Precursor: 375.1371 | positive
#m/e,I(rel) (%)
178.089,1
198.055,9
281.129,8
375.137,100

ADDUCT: [M+H]+
FORMULA: C19H22N2O4S
FRAGMENTS: 281.129 C17H17N2O2+, 198.055 C12H8NO2+
SMILES: O=C(c1cnccc1Oc1ccccc1)N1CCC(S(=O)(=O)CC)CC1
INSTRUMENT: Orbitrap ID-X
COLLISION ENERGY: 20% (normalized)
